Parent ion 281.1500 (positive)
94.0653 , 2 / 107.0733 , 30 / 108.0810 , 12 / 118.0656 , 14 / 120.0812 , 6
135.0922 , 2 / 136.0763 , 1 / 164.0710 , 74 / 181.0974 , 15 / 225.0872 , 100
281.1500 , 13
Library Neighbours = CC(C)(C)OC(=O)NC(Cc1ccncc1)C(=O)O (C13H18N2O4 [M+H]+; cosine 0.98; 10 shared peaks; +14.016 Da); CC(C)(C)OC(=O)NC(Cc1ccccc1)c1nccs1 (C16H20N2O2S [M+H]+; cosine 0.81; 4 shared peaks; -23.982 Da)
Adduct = [M+H]+
Neutral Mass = 280.1423
Formula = C14H20N2O4
Fragments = 225.0872 C10H13N2O4+, 181.0974 C9H13N2O2+, 164.0710 C9H10NO2+, 120.0812 C8H10N+, 118.0656 C8H8N+, 108.0810 C7H10N+, 107.0733 C7H9N+
Smiles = c1(CC(NC(=O)OC(C)(C)C)C(=O)O)ccnc(C)c1
Instrument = Orbitrap ID-X
Collision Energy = stepped or merged NCE 20/30/60
